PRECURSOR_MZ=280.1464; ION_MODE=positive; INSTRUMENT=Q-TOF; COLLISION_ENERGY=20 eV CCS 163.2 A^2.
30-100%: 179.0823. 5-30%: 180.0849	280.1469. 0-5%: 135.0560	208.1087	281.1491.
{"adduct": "[M+H]+", "precursor_ion": "C14H19FN3O2+", "fragments": "208.1087 C10H14N3O2+, 179.0823 C9H11N2O2+", "formula": "C14H18FN3O2", "rdbe": "7", "smiles": "CC1Cc2c(C(=O)N3CCC=C(F)C3)n[nH]c2C(C)O1"}
